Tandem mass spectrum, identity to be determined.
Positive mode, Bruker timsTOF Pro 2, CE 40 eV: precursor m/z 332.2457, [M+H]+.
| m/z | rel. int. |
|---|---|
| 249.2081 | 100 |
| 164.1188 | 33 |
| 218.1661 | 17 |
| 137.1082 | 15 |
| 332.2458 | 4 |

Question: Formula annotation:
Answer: C18H29N5O
Question: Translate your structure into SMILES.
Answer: Cc1cc(N2CCC(N(C)C(=O)NC3CC3)CC2)nc(C(C)C)n1
